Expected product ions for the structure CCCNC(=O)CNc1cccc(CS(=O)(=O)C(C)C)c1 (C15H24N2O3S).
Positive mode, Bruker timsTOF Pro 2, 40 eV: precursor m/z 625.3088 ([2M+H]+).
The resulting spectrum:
# ABUNDANT [30-100%]
205.134 [C12H17N2O+] / 226.090 [C11H16NO2S+] / 313.158 [C15H25N2O3S+]
# LESS ABUNDANT [5-30%]
120.082 [C8H10N+]
